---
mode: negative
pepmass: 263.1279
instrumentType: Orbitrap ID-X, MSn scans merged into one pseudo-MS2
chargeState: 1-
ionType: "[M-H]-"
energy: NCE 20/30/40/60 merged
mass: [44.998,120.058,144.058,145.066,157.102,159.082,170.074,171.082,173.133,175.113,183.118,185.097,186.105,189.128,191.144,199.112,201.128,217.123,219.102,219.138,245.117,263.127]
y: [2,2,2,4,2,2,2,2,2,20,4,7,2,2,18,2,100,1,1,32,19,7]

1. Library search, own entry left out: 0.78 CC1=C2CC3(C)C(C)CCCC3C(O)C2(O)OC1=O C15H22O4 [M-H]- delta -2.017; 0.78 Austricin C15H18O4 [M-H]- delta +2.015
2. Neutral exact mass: 264.1362
3. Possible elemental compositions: C10H21ClN4O2 (-0.5 ppm), C13H22F2OS (-2.9 ppm), C15H20O4 (-3.7 ppm); 6 CHNOPSFCl formulas within 5 ppm
4. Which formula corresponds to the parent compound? C15H20O4
5. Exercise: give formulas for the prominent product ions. 219.138 C14H19O2-, 201.128 C14H17O-, 175.113 C12H15O-
6. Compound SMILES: OC1OC(=O)C2=C1C(O)C1CC(C)(C)CC1=C(C)C2
7. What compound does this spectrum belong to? Blennin B
8. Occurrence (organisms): Lactarius blennius
